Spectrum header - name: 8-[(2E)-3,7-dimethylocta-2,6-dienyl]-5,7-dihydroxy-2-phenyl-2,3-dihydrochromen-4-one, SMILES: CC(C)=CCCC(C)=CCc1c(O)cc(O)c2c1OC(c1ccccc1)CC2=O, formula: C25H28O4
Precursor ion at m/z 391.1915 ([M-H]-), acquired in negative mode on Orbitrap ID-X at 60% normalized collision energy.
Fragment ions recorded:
68.9979; 47% "C3HO2-"
110.0008; 34%
163.0036; 83% "C8H3O4-"
173.0604; 28% "C11H9O2-"
175.0397; 29% "C10H7O3-"
176.0111; 33% "C9H4O4-"
177.1282; 25%
189.0551; 46% "C11H9O3-"
190.0633; 36% "C11H10O3-"
201.1277; 30% "C14H17O-"
203.0345; 32% "C11H7O4-"
267.0651; 100% "C16H11O4-"
